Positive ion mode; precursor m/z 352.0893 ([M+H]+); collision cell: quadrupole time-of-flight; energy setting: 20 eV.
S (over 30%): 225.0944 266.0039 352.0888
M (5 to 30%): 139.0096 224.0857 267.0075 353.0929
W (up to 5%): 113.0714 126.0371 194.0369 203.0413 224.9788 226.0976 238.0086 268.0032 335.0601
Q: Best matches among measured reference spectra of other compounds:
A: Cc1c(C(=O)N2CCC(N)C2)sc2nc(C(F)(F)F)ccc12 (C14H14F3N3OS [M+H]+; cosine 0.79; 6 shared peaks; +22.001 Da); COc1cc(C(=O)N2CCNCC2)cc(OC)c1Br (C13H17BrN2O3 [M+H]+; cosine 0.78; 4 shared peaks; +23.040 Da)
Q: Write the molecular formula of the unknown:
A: C16H18ClN3O2S
Q: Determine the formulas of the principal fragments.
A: 266.0039 C12H9ClNO2S+, 224.0857 C10H14N3OS+
Q: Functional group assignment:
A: amide, primary amine, benzene ring, pyrrolidine, thiazole, aryl chloride
Q: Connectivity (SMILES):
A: Cc1nc(COc2ccc(Cl)cc2)sc1C(=O)N1CCC(N)C1
Q: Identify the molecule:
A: (3S)-1-{2-[(4-chlorophenoxy)methyl]-4-methyl-1,3-thiazole-5-carbonyl}pyrrolidin-3-amine
